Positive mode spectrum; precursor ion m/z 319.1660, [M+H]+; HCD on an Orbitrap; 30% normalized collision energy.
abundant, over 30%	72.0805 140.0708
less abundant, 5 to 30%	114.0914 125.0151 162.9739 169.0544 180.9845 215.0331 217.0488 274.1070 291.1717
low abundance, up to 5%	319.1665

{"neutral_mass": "318.1580", "formula": "C17H22N2O4", "smiles": "CCCOc1ccccc1N1C(=O)CC(N2CCOCC2)C1=O"}
